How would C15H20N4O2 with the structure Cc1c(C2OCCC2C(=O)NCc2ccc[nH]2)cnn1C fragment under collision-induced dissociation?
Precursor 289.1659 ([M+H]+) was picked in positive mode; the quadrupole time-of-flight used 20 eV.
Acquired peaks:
m/e;Intensity [%];ion
80.0499;28;C5H6N+
95.0604;3;C5H7N2+
97.0763;29;C5H9N2+
109.0772;3;C6H9N2+
114.0557;4;C5H8NO2+
114.0634;2;
123.0559;4;C6H7N2O+
149.1097;3;C9H13N2+
164.0717;4;C9H10NO2+
167.1186;44;C9H15N2O+
193.0978;5;C10H13N2O2+
210.1243;100;C10H16N3O2+
